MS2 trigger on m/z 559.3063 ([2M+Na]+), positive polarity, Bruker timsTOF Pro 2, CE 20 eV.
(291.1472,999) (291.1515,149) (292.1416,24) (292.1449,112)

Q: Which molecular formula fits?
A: C17H20N2O
Q: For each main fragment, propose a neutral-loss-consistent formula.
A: 291.1472 C17H20N2NaO+
